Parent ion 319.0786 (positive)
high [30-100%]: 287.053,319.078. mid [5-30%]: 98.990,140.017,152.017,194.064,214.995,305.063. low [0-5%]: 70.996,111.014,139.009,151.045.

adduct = [M+H]+
candidate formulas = C12H18N2O4S2 (+1.6 ppm), C12H22Cl2FO2P (-1.7 ppm), C12H15FN2O5S (+8.7 ppm); 82 CHNOPSFCl formulas within 10 ppm
formula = C12H18N2O4S2
fragments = 287.053 C11H15N2O3S2+, 152.017 C7H6NOS+, 140.017 C6H6NOS+
rdbe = 5
smiles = C(Cc1nc(C(=O)OC)c(C)s1)NS(=O)(=O)C1(C)CC1
instrument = Bruker timsTOF Pro 2
collision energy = 20/40/60 eV combined
ccs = 167.4
